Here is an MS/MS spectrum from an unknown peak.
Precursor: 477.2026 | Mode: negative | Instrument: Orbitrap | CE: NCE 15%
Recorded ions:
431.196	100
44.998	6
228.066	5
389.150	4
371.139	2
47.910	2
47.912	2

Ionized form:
[M+HCOO]-
State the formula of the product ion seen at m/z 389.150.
C23H21N2O4-
What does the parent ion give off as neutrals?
CH2O2 (formic acid from the adduct) to 431.196
So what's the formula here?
C26H28N2O4
Groups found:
amide; benzene ring; indole
Annotated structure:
c12cc(OC(C)C)c(CCC(=O)NCCc3c[nH]c4ccccc34)cc1c(C)cc(=O)o2
